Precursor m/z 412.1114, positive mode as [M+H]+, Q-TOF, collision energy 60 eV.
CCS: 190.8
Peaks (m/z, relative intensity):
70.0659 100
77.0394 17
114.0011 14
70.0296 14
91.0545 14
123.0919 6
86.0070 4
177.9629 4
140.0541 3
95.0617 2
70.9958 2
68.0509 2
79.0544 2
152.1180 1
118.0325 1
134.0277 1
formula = C16H21N5O4S2
smiles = s1c(S(=O)(=O)N2CCCC2C(=O)NCCC2(CCC#C)N=N2)c(C)[nH]c1=O
